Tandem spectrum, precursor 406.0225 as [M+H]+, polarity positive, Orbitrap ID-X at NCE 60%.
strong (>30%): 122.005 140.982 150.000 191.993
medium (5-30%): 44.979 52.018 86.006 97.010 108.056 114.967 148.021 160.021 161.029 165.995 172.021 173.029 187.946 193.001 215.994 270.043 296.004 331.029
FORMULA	C18H15NO4S3
SMILES	COc1ccc(S(=O)(=O)c2csc3c2NC(=O)CC3c2ccsc2)cc1
